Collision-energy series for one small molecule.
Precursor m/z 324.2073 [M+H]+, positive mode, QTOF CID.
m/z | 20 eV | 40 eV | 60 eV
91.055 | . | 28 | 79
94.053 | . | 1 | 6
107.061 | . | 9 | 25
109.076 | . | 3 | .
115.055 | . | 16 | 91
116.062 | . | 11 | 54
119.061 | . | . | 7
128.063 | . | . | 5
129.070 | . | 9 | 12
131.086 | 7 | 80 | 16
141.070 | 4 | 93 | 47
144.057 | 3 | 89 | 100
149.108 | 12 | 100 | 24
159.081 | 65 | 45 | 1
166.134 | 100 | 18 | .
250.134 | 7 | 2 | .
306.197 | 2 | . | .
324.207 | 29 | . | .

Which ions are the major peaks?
166.134 C9H16N3+; 159.081 C11H11O+; 149.108 C9H13N2+; 141.070 C11H9+; 131.086 C10H11+; 129.070 C10H9+; 116.062 C9H8+; 115.055 C9H7+
What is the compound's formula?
C20H25N3O
Propose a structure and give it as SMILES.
CC1C(C(=O)NC(c2ncccn2)C(C)(C)C)C1c1ccccc1
